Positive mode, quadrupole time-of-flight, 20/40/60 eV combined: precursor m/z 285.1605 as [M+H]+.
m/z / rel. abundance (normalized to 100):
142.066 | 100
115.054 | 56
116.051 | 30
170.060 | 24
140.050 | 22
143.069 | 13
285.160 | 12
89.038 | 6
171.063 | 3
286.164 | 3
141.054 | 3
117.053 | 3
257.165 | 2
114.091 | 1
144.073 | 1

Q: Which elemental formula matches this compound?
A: C17H20N2O2
Q: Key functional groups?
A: amide; nitrile; benzene ring
Q: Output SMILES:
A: CC1COCCN(C(=O)C2(c3ccc(C#N)cc3)CC2)C1
